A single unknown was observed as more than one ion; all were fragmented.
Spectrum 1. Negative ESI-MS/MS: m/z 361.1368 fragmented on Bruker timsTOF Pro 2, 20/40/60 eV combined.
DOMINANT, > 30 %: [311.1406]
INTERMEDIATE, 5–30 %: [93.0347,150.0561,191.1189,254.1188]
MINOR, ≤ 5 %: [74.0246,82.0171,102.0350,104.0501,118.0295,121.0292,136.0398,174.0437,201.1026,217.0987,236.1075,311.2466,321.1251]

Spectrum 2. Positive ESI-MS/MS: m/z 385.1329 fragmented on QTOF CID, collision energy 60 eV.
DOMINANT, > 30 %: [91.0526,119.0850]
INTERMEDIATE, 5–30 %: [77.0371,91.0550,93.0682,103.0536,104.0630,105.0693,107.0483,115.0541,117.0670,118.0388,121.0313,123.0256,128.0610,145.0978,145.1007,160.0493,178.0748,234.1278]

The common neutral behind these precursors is 362.1441 from 361.1368 as [M-H]-; 362.1437 from 385.1329 as [M+Na]+.
Formula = C19H20F2N2O3
Fragments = from the [M+Na]+ precursor, 119.0850 C9H11+, 118.0388 C6H7NaO+, 115.0541 C9H7+, 107.0483 C7H7O+, 103.0536 C8H7+
Smiles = N(CC(=O)NCc1ccc(CC)cc1)C(=O)c1ccccc1OC(F)F
